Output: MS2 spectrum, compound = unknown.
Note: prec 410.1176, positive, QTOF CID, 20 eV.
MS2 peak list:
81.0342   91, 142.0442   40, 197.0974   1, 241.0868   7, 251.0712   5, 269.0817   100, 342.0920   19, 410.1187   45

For [M+H]+ the neutral molecule weighs 410.1176 - 1.0073 = 409.1103.
Formula: C21H19N3O4S, +1.7 ppm, RDBE 14 (one of 186 candidates at 10 ppm).
Key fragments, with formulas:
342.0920 C17H16N3O3S+, loss of C4H4O
142.0442 C5H8N3S+, loss of C16H12O4
81.0342 C5H5O+, loss of C16H15N3O3S
Taken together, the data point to Cc1c(O)ccc2c(CSc3nnc(C4CC4)n3Cc3ccco3)cc(=O)oc12 (C21H19N3O4S).
